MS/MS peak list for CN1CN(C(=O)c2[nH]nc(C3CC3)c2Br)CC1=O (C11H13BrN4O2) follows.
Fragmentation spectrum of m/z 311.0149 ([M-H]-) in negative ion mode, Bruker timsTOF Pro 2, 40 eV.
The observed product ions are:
78.9194	48 Br-;
117.9300	6;
184.9727	100 C6H6BrN2-;
188.0466	6 C9H6N3O2-;
209.9675	3 C7H5BrN3-;
211.9594	7 C7H5BrN2O-;
241.9933	5 C8H9BrN3O-;
253.9941	9 C9H9BrN3O-
